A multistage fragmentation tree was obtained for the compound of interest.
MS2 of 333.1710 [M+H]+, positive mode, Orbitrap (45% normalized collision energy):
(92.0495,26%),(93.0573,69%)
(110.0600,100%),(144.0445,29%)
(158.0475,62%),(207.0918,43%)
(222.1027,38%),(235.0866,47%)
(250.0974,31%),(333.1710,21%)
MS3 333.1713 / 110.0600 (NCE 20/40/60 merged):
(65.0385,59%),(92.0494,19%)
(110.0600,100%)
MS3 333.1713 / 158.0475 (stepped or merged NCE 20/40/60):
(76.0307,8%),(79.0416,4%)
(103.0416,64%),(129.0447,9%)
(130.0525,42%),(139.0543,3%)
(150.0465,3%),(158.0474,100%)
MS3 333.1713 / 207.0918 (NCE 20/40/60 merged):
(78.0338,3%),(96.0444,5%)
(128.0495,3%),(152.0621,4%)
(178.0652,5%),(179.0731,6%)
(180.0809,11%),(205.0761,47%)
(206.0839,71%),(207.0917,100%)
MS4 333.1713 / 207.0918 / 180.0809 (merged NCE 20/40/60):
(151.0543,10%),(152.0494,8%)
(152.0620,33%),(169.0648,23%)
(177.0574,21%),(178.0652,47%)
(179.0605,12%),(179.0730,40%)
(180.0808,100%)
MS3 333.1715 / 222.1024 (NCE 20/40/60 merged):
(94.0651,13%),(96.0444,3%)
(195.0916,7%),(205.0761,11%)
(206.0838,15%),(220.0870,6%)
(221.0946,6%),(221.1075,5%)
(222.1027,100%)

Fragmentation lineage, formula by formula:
C20H21N4O+, minus C14H13N3 gives C6H8NO+
C20H21N4O+, minus C6H10N2O gives C14H11N2+, minus CHN gives C13H10N+
C20H21N4O+, minus C6H9NO gives C14H12N3+
{"formula": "C20H20N4O", "smiles": "CCCCc1nnc(-c2cc3ccccc3n2Cc2ccccn2)o1"}
